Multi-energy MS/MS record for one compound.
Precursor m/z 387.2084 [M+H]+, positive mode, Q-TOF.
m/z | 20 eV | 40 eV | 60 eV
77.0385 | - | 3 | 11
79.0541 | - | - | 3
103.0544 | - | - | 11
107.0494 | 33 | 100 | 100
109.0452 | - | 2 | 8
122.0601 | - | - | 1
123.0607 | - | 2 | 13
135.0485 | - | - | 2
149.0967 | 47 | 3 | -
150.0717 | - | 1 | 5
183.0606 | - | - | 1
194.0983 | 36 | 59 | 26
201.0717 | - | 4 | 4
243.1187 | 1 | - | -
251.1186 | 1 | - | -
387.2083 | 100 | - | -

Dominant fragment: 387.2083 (C22H28FN2O3+) at low energy, 107.0494 (C7H7O+) at high energy.
What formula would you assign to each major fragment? 194.0983 C11H13FNO+, 107.0494 C7H7O+, 103.0544 C8H7+, 77.0385 C6H5+. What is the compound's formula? C22H27FN2O3. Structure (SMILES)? CC(C)Oc1ccc(CNC(=O)C(c2ccccc2F)N2CCOCC2)cc1.
